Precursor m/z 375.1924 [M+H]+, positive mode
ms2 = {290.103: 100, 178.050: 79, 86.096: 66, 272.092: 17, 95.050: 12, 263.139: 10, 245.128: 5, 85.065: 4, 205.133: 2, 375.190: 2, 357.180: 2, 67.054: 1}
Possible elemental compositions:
C17H27FN2O6 (-0.5 ppm), C21H22N6O (-1.0 ppm), C17H33ClF2O2S (-1.8 ppm), C20H26N2O5 (+2.5 ppm); 72 CHNOPSFCl formulas within 10 ppm
MolecularFormula:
C20H26N2O5
Composition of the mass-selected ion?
C20H27N2O5+
Structure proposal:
O=C(COC(=O)C1(O)CCCC1)Nc1ccccc1C(=O)NC1CCCC1
MS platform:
Bruker timsTOF Pro 2
Collision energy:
20 eV
Collision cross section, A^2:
194.8
